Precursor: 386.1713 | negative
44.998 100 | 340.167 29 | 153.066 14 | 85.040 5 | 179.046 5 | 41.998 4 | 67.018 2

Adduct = [M+HCOO]-
Neutral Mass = 341.1739
Candidate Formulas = C15H27F3NO2P (-0.2 ppm), C19H23N3O3 (-2.5 ppm), C10H25FN7O3P (-2.8 ppm), C12H29ClN5O2P (-4.8 ppm); 20 CHNOPSFCl formulas within 5 ppm
Formula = C19H23N3O3
Groups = amide, urea, benzene ring, pyrrolidine, furan
Smiles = O=C(NCCNC(=O)N1CCCC1Cc1ccccc1)c1ccco1
Instrument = Orbitrap ID-X
Collision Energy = NCE 15/20/60 merged
